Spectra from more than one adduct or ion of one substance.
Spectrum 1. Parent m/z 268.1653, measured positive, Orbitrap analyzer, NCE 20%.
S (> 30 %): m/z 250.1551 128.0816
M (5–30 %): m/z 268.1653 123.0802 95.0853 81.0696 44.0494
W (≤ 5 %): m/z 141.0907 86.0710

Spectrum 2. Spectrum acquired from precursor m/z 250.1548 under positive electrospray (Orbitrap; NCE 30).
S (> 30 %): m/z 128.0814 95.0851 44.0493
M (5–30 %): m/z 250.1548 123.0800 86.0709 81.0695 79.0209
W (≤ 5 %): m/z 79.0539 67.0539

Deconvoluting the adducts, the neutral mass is 267.1580 from 268.1653 as [M+H]+; 267.1581 from 250.1548 as [M+H-H2O]+.
FORMULA	C13H21N3O3
FRAGMENTS	from the [M+H-H2O]+ precursor, 128.0814 C5H10N3O+; 123.0800 C8H11O+; 95.0851 C7H11+; 81.0695 C6H9+; 44.0493 C2H6N+
SMILES	Cc1nc(CN(C)C(=O)CC2CCCCC2O)no1
